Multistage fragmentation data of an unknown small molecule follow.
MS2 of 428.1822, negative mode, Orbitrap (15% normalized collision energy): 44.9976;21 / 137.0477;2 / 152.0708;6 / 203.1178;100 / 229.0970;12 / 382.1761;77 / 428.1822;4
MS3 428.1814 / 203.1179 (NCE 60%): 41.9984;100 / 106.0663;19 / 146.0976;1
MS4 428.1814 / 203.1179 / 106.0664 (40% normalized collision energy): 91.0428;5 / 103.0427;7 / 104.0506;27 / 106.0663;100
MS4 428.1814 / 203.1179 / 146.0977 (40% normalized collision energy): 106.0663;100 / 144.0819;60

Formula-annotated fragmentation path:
C22H26N3O6-, minus C10H11NO5 gives C12H15N2O-, minus C5H7NO gives C7H8N-
C22H26N3O6-, minus C10H11NO5 gives C12H15N2O-, minus C2H3NO gives C10H12N-
{"adduct": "[M+HCOO]-", "formula": "C21H25N3O4", "smiles": "COc1ccc(NC(=O)NCC2CC(=O)N(c3ccc(C)cc3)C2)cc1OC"}
